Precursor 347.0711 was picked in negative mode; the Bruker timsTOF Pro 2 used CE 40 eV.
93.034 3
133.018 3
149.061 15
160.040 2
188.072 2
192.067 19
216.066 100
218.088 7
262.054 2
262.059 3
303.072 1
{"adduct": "[M-H]-", "formula": "C16H16N2O5S", "fragments": "218.088 C12H14N2S-, 192.067 C10H10NO3-, 149.061 C9H9O2-", "smiles": "O=C(NCCc1nc(C(=O)O)cs1)c1ccc2c(c1)OCCCO2"}
